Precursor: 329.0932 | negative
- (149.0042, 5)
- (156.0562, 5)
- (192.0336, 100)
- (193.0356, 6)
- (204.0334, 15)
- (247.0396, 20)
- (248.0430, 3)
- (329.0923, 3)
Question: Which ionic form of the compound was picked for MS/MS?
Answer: [M-H]-
Question: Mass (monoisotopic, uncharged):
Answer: 330.0996
Question: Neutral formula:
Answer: C15H15ClN6O
Question: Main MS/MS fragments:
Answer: 247.0396 C11H8ClN4O-, 204.0334 C10H7ClN3-, 192.0336 C9H7ClN3-
Question: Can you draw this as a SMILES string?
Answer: Cn1nccc1C(=O)NCCc1nc(-c2ccc(Cl)cc2)n[nH]1
Question: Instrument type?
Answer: Bruker timsTOF Pro 2
Question: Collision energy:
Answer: 40 eV
Question: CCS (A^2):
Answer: 181.4
